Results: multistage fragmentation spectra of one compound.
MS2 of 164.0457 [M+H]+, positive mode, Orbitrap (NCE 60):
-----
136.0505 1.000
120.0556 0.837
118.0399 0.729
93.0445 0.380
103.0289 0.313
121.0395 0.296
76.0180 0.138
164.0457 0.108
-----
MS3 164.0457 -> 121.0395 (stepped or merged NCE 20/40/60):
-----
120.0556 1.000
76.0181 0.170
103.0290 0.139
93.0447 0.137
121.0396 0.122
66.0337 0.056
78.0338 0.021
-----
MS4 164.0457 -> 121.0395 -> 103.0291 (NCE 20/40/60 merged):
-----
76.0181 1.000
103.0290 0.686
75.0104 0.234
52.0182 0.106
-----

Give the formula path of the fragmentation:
C7H6N3O2+ -(CHNO)-> C6H5N2O+ -(H2O)-> C6H3N2+
Formula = C7H5N3O2
Smiles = O=C(O)c1cnc2nc[nH]c2c1
Name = 3H-IMIDAZO[4,5-B]PYRIDINE-6-CARBOXYLIC ACID
